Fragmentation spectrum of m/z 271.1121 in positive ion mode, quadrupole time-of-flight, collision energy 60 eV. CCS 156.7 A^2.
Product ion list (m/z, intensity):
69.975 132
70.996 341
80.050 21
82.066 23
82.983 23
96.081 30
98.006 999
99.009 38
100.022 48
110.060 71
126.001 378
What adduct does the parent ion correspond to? [M+H]+
Formula: C12H18N2O3S
Structure, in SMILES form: COC1(CO)CCCN(C(=O)c2cc(C)sn2)C1
